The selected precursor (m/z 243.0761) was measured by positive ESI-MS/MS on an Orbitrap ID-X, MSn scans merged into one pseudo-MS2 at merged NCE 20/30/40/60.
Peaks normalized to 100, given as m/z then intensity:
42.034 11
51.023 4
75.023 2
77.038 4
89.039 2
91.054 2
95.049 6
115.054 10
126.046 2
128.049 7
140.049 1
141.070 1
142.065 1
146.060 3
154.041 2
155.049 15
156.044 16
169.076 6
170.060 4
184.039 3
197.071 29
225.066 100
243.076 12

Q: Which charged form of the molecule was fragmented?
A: [M+H]+
Q: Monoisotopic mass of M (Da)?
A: 242.0691
Q: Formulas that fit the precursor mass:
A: C11H12F2N2S (-0.4 ppm), C13H10N2O3 (-1.3 ppm), C7H11N6O2P (+2.9 ppm), C8H10F4N2O2 (+4.1 ppm); 10 CHNOPSFCl formulas within 5 ppm
Q: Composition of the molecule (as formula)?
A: C13H10N2O3
Q: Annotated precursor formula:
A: C13H11N2O3+
Q: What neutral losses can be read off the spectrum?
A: H2O (water) to 225.066, CH2O2 (formic acid (or H2O + CO)) to 197.071
Q: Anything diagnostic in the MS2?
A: 77.038 = phenyl
Q: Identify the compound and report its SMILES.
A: Cn1cc(C(=O)O)c(-c2coc3ccccc23)n1
